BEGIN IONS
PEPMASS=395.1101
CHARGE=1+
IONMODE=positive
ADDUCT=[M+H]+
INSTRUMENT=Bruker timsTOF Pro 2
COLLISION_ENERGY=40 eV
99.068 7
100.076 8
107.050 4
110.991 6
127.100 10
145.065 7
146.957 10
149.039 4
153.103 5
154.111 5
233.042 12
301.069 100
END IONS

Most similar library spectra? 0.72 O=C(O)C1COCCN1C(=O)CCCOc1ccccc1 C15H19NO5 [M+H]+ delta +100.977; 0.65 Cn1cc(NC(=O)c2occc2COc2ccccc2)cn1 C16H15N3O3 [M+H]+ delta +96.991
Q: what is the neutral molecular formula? C18H22N2O4S2
What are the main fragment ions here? 301.069 C12H17N2O3S2+; 233.042 C8H13N2O2S2+; 146.957 C4H3O2S2+; 127.100 C7H13NO+; 100.076 C5H10NO+
Structure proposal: O=C(CCCOc1ccccc1)N1CCN(S(=O)(=O)c2cccs2)CC1
